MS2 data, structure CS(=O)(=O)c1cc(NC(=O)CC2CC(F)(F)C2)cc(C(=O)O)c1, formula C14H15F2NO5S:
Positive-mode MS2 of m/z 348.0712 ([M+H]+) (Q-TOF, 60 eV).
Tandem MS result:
(77.0392 71%) (79.0549 44%) (85.0454 26%) [C5H6F+] (92.0262 100%) [C6H4O+] (105.0326 21%) [C7H5O+]
(106.0422 27%) (117.0218 91%) (119.0129 35%) [C7H3O2+] (120.0208 96%) [C7H4O2+] (135.0328 71%)
(153.0021 65%) (199.0071 25%)
CCS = 186.9
